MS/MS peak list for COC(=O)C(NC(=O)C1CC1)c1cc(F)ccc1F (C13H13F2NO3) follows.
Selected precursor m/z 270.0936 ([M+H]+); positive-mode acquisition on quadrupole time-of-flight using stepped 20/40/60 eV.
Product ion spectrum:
270.094:4 / 238.067:4 / 210.073:37 / 202.068:56
185.041:19 / 157.046:50 / 142.047:100 / 141.015:6
127.035:14 / 115.035:3 / 109.045:3 / 95.030:4
69.033:71
CCS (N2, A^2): 154.9
